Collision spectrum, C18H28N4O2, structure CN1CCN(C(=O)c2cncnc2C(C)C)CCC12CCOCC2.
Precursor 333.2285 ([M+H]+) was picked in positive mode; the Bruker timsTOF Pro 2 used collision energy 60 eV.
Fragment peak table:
77.039|18 <C6H5+>, 79.054|25 <C6H7+>, 81.070|25 <C6H9+>, 94.065|14 <C6H8N+>, 104.050|26 <C7H6N+>, 119.061|9 <C7H7N2+>, 121.076|31 <C7H9N2+>, 122.060|15 <C7H8NO+>, 131.061|65 <C8H7N2+>, 149.071|100 <C8H9N2O+>, 192.114|11 <C10H14N3O+>, 206.129|41 <C11H16N3O+>
Collision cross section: 179.8
